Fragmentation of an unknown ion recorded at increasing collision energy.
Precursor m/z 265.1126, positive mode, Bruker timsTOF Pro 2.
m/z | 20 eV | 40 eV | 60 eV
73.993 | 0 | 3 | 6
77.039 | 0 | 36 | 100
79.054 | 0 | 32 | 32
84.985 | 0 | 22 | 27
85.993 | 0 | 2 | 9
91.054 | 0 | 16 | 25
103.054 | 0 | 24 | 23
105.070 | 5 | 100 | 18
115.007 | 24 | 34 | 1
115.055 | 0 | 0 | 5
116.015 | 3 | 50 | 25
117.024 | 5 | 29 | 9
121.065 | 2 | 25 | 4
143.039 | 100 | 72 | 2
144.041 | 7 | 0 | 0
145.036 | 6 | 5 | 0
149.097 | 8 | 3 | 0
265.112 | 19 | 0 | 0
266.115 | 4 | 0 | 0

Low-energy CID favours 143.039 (C4H7N4S+), whereas high-energy CID favours 77.039 (C6H5+).
Adduct	[M+H]+
Fragments	143.039 C4H7N4S+; 121.065 C8H9O+; 117.024 C2H5N4S+; 115.007 C2H3N4S+; 105.070 C8H9+; 103.054 C8H7+; 91.054 C7H7+; 84.985 C2HN2S+
Formula	C12H16N4OS
Smiles	Cc1cccc(C)c1OCCSc1nnc(N)[nH]1
